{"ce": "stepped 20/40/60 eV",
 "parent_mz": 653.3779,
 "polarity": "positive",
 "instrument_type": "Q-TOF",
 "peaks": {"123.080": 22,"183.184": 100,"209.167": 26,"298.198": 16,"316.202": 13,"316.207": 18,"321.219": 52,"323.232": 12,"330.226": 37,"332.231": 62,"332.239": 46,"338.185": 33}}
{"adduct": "[2M+Na]+", "neutral_mass": "315.1947", "formula": "C18H25N3O2", "precursor_ion": "C36H50N6NaO4+", "fragments": "123.080 C8H11O+", "smiles": "c1cnc2[nH]cc(C3CCN(C(=O)CC(O)C(C)C)CC3)c2c1"}
